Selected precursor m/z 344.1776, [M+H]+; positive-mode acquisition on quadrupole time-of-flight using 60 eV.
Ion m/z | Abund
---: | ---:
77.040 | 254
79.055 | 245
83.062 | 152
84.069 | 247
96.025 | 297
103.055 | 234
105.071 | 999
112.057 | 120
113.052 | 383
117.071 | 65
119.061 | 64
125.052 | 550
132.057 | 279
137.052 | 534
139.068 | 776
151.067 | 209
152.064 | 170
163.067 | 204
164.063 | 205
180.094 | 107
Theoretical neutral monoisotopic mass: 343.1696. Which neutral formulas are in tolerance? C19H22FN3O2 (+2.1 ppm), C14H23ClFN7 (+4.6 ppm), C16H26FN3O2S (-7.7 ppm); 46 CHNOPSFCl formulas within 10 ppm. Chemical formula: C19H22FN3O2. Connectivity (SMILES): COCc1cccc(CC(=O)N2CCN(c3ncccc3F)CC2)c1.
